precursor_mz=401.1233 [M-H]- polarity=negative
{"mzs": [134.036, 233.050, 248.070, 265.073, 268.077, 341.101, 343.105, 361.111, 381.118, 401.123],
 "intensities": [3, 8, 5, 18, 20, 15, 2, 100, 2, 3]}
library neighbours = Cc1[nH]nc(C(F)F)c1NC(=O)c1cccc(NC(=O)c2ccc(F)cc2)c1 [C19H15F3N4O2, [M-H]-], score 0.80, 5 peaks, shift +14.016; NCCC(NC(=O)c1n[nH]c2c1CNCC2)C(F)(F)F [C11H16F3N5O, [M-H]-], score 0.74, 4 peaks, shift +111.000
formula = C20H17F3N4O2
smiles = Cc1ccc(C(=O)Nc2c(C(F)F)n[nH]c2C)cc1NC(=O)c1ccccc1F
instrument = Bruker timsTOF Pro 2
collision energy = 20/40/60 eV combined
ccs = 204.6
